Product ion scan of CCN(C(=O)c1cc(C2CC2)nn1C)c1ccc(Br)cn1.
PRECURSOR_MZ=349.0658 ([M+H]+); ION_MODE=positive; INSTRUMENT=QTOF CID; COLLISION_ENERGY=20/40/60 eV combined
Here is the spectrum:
mass|INTENSITY
80.049|194
94.065|106
121.076|169
148.087|215
149.071|946
155.945|560
198.951|661
226.982|247
349.066|1000
CCS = 172.2
